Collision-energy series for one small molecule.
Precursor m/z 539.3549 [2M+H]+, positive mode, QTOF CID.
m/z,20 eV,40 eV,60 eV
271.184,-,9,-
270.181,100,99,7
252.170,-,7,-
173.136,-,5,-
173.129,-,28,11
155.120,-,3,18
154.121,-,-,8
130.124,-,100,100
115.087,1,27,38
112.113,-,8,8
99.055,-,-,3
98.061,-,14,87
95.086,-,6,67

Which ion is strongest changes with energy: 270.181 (C13H24N3O3+) at the low end, 130.124 (C7H16NO+) at the high end.
Question: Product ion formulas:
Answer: 270.181 C13H24N3O3+, 173.129 C8H17N2O2+, 155.120 C8H15N2O+, 130.124 C7H16NO+, 115.087 C5H11N2O+, 98.061 C5H8NO+, 95.086 C7H11+
Question: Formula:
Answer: C13H23N3O3
Question: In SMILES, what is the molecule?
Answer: CN1CC(NC(=O)NCC2CCC(C)(C)O2)CC1=O
